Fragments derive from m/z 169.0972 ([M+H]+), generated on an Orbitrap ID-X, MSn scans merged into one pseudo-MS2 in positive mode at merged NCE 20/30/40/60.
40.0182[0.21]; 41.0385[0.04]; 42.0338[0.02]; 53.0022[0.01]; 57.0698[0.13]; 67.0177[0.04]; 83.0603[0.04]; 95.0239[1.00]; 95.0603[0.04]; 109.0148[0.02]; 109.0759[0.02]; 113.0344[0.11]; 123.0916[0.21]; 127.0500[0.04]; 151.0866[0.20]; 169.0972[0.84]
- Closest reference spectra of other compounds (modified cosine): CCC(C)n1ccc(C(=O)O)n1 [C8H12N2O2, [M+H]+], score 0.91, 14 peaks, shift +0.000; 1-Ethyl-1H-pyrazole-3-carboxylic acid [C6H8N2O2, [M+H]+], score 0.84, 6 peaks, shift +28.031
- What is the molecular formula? C8H12N2O2
- Give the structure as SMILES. CC(C)Cn1ccc(C(=O)O)n1
- Library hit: 1-ISOBUTYL-1H-PYRAZOLE-3-CARBOXYLIC ACID
